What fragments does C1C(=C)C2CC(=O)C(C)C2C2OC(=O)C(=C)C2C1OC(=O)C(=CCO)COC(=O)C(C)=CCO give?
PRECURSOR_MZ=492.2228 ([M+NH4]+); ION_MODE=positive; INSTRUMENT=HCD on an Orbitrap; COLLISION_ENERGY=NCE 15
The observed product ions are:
99.0440 6 C5H7O2+
115.0390 8 C5H7O3+
147.0441 6 C9H7O2+
195.0654 22 C10H11O4+
213.0764 5 C10H13O5+
227.1068 6 C15H15O2+
245.1174 100 C15H17O3+
263.1281 9 C15H19O4+
359.1489 97 C20H23O6+
439.1750 12 C25H27O7+
457.1855 51 C25H29O8+
475.1963 6 C25H31O9+
